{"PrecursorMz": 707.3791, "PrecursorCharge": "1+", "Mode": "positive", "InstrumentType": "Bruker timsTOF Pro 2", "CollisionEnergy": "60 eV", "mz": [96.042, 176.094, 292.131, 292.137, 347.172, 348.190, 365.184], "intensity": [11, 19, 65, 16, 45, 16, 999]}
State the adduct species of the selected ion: [2M+Na]+. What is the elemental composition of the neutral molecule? C20H26N2O3. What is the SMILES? CNC(=O)CC1(O)CCCN(Cc2ccc3cc(OC)ccc3c2)C1.
